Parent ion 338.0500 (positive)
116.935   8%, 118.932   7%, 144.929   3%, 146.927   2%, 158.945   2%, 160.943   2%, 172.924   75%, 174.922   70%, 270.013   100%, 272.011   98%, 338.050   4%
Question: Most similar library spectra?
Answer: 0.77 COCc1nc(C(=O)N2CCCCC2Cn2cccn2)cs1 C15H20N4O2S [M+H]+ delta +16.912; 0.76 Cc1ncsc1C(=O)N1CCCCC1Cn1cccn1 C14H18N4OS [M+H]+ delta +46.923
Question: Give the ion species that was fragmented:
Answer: [M+H]+
Question: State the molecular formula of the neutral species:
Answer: C14H16BrN3O2
Question: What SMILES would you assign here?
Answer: O=C(c1ccc(Br)o1)N1CCCCC1Cn1cccn1
Question: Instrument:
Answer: Bruker timsTOF Pro 2
Question: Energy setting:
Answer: 20/40/60 eV combined
Question: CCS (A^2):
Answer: 165.6
